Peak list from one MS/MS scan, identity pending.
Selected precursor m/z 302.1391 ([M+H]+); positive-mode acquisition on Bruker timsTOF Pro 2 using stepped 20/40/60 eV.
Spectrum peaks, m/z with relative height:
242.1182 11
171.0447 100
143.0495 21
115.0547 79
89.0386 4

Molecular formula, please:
C17H19NO4
Which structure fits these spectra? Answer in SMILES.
COC(=O)C(NC(=O)c1cccc(-c2ccoc2)c1)C(C)C
Structure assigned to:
methyl 2-{[3-(furan-3-yl)phenyl]formamido}-3-methylbutanoate
